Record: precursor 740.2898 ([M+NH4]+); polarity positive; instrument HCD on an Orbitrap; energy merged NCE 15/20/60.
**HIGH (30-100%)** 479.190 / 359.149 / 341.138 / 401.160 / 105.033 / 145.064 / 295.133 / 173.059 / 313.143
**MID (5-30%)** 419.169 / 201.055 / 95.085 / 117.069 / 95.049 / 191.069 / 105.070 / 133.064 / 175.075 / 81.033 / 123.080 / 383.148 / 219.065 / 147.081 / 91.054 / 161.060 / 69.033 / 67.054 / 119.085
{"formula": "C38H42O14", "smiles": "C=C1C(OC(=O)c2ccccc2)C(O)C(=O)C(C)(C)C2OC2C(C)C(=O)C2(OC(C)=O)C(C1OC(=O)c1ccccc1)C(OC(C)=O)C(C)(O)C2O", "name": "Kansuinine B", "reported_from": "Euphorbia kansui"}
